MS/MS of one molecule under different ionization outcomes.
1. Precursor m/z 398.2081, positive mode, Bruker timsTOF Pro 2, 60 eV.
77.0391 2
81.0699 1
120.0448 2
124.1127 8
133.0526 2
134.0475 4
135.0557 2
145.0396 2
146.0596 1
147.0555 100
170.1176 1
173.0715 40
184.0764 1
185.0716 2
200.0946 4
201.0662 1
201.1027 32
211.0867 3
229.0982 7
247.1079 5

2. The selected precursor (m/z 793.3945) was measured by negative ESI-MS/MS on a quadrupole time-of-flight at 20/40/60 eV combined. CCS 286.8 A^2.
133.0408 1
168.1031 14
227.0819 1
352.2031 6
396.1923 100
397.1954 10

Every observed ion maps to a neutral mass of 397.2008 from 398.2081 as [M+H]+; 397.2009 from 793.3945 as [2M-H]-.
Question: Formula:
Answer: C22H27N3O4
Question: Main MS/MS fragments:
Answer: from the [2M-H]- precursor, 396.1923 C22H26N3O4-, 352.2031 C21H26N3O2-, 168.1031 C9H14NO2-
Question: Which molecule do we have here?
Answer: 1-[1-(1,3-benzoxazol-2-yl)piperidine-4-carbonyl]-octahydro-1H-indole-2-carboxylic acid
Question: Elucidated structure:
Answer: O=C(O)C1CC2CCCCC2N1C(=O)C1CCN(c2nc3ccccc3o2)CC1
